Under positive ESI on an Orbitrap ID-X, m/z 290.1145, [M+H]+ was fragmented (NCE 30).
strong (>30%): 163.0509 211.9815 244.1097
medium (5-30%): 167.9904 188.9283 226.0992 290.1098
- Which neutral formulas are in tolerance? C7H21ClN5O3P (+0.6 ppm), C11H16FN3O5 (-0.6 ppm), C10H22F2NO2PS (-1.6 ppm), C17H14F3N (-2.1 ppm), C14H15N3O4 (+3.3 ppm); 16 CHNOPSFCl formulas within 5 ppm
- Which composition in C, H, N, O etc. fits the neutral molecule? C14H15N3O4
- Annotate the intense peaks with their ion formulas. 244.1097 C13H14N3O2+, 226.0992 C13H12N3O+
- Enter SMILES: O=C(NC1(C(=O)O)CCOCC1)c1cn2ccccc2n1
